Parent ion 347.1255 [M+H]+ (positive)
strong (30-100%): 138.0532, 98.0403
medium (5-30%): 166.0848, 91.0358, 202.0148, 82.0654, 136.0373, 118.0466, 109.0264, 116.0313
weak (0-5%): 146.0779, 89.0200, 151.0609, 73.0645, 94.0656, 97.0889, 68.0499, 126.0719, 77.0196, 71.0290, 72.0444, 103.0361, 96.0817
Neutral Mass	346.1174
Candidate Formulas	C12H21F3N2O4S (+2.3 ppm), C15H18ClF3N4 (+2.9 ppm), C11H23FN2O7S (-8.0 ppm), C15H18N6O2S (-8.6 ppm); 86 CHNOPSFCl formulas within 10 ppm
Formula	C12H21F3N2O4S
Smiles	CC(C)C(O)C(=O)N1CC(C(F)(F)F)C(S(=O)(=O)N(C)C)C1
Instrument	Bruker timsTOF Pro 2
Collision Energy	60 eV
Ccs	169.8
